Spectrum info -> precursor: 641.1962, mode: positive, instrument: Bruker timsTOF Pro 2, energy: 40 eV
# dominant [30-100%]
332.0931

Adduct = [2M+Na]+
Formula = C15H19NO4S
